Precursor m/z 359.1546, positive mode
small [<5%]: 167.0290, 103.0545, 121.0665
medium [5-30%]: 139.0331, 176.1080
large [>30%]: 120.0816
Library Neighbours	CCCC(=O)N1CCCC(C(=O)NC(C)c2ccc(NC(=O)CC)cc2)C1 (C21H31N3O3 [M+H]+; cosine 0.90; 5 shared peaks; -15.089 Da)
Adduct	[M+H]+
Neutral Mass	358.1463
Formula	C18H22N4O2S
Fragments	176.1080 C11H14NO+; 167.0290 C7H7N2OS+; 139.0331 C6H7N2S+; 120.0816 C8H10N+
Smiles	CCC(=O)Nc1ccc(C(C)NC(=O)C(C)Sc2ncccn2)cc1
Name	N-[1-(4-propanamidophenyl)ethyl]-2-(pyrimidin-2-ylsulfanyl)propanamide
Instrument	Bruker timsTOF Pro 2
Collision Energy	40 eV
Ccs	177.9
